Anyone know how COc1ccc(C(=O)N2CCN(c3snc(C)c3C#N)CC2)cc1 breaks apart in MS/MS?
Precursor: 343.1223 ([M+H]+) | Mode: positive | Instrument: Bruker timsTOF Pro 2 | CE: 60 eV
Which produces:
{77.039, 667}[C6H5+] {79.055, 70}[C6H7+] {92.026, 477} {107.050, 406}[C7H7O+] {135.045, 1000}[C8H7O2+]
Collision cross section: 270.9
